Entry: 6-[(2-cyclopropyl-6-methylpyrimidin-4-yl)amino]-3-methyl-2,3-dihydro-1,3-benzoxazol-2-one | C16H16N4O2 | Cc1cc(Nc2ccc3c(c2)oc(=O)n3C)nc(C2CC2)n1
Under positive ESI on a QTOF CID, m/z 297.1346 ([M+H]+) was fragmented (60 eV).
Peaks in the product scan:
77.0390; 8% C6H5+ / 92.0501; 100% C6H6N+ / 103.0427; 16% C7H5N+ / 118.0660; 26% C8H8N+ / 120.0453; 9% C7H6NO+ / 148.0401; 29% C8H6NO2+ / 149.0479; 28% / 162.0564; 42% / 174.0435; 10% / 175.0512; 13% / 189.0661; 8% / 213.0662; 12%
